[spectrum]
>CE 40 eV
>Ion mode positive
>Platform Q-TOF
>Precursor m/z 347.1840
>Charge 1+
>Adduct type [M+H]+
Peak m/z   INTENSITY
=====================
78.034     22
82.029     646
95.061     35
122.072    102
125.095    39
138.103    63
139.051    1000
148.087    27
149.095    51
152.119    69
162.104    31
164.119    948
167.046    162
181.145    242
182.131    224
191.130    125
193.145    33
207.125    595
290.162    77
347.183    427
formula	C16H22N6O3
smiles	CC(C)c1nnc2n1CC(NC(=O)Cn1ccc(=O)n(C)c1=O)CC2
